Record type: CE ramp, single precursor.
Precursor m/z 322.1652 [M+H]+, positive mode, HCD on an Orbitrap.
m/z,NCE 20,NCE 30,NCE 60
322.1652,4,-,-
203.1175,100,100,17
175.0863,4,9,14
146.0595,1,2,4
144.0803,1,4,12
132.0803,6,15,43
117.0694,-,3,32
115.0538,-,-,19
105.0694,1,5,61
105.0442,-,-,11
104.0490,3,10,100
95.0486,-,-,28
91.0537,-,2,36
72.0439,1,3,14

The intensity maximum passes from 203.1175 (C12H15N2O+) at low energy to 104.0490 (C7H6N+) at high energy.
Question: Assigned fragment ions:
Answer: 203.1175 C12H15N2O+, 175.0863 C10H11N2O+, 132.0803 C9H10N+, 117.0694 C9H9+, 115.0538 C9H7+, 105.0442 C6H5N2+, 104.0490 C7H6N+, 72.0439 C3H6NO+
Question: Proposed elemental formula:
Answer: C18H19N5O
Question: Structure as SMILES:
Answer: CCC(=NNC(=O)CCn1nnc2ccccc21)c1ccccc1
